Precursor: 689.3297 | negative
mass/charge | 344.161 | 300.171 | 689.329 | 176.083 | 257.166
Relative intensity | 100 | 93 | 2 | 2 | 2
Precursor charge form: [2M-H]-. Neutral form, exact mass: 345.1689. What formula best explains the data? C18H23N3O4. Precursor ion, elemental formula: C36H45N6O8-. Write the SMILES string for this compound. O=C(O)C1(C(=O)Nc2ccc3c(c2)N(C(N)=O)CC3)CCCCCC1. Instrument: Bruker timsTOF Pro 2. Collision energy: 20 eV. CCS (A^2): 270.8.
